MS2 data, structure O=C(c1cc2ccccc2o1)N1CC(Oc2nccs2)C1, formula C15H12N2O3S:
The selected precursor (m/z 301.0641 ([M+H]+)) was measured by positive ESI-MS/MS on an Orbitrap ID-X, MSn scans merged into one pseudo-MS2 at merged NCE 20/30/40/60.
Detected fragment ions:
STRONG: m/z 89.038 [C7H5+] 145.028 [C9H5O2+]
MEDIUM: m/z 140.016 [C6H6NOS+] 200.071 [C12H10NO2+] 58.995 63.023 112.021 [C5H6NS+] 301.064 [C15H13N2O3S+]
WEAK: m/z 82.028 [C4H4NO+] 174.055 [C10H8NO2+] 158.027 57.987 102.001 [C3H4NOS+]
